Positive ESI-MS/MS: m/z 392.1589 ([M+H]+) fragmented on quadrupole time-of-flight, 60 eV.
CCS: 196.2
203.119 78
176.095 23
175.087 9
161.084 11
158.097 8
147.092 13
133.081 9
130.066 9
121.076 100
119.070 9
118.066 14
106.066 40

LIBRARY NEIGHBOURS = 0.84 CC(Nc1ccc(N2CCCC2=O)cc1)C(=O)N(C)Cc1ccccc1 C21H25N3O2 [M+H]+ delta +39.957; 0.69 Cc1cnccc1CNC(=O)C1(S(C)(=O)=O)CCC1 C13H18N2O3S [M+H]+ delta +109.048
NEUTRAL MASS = 391.1508
FORMULA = C20H20F3N3O2
FRAGMENTS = 147.092 C9H11N2+, 121.076 C7H9N2+, 118.066 C8H8N+
SMILES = CC(Nc1ccc(N2CCCC2=O)cc1)C(=O)Nc1ccccc1C(F)(F)F
